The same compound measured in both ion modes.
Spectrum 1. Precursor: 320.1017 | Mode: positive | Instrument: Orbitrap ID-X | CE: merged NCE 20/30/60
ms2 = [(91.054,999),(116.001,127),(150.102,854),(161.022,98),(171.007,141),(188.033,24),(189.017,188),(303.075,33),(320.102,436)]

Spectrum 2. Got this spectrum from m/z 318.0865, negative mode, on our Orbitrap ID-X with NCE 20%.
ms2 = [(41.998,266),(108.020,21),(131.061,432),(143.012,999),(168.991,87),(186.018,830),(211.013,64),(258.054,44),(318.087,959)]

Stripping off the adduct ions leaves 319.0944 from 320.1017 as [M+H]+; 319.0938 from 318.0865 as [M-H]-.
1. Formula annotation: C13H14ClN7O
2. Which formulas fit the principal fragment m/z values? from the [M+H]+ precursor, 303.075 C13H12ClN6O+, 171.007 C5H4ClN4O+, 150.102 C8H12N3+, 91.054 C7H7+
3. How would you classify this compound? Diazines / Pyrazines
4. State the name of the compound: Benzamil
5. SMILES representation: NC(=NCc1ccccc1)NC(=O)c1nc(Cl)c(N)nc1N
